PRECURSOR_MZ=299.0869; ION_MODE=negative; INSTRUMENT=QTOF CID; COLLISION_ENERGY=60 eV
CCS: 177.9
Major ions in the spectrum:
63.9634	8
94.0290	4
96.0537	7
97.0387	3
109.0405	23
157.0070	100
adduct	[M-H]-
formula	C13H17FN2O3S
smiles	CN1CC(NS(=O)(=O)Cc2cccc(F)c2)CCC1=O
